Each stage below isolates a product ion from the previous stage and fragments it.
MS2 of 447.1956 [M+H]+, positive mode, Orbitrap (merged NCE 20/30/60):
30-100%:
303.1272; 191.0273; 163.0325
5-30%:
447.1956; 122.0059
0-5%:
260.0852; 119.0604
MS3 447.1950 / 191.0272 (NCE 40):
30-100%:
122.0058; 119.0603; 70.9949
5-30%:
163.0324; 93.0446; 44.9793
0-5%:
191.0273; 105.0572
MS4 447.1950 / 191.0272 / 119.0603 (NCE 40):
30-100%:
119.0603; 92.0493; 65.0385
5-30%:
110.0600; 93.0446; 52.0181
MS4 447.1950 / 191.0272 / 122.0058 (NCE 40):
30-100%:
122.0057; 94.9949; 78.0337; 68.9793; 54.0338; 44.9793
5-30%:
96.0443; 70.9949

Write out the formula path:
C24H27N6OS+, minus C15H20N4 gives C9H7N2OS+, minus C2OS gives C7H7N2+
formula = C24H26N6OS
smiles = Cc1nc(-n2cccc2)sc1C(=O)N1CCN(CCn2ccnc2-c2ccccc2)CC1
